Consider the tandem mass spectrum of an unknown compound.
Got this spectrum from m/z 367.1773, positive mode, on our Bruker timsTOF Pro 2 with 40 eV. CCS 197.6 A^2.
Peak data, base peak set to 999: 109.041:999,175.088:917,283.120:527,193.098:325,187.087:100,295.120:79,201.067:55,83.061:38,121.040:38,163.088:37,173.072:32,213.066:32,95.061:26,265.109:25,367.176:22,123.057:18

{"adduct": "[M+H]+", "precursor_ion": "C20H23N4O3+", "fragments": "295.120 C16H15N4O2+; 283.120 C15H15N4O2+; 201.067 C11H9N2O2+; 193.098 C10H13N2O2+; 175.088 C10H11N2O+; 121.040 C6H5N2O+; 109.041 C5H5N2O+; 83.061 C4H7N2+", "formula": "C20H22N4O3", "smiles": "Cc1ccc(NC(=O)c2cnn(C3CCOCC3)c2C)cc1-c1ncco1"}
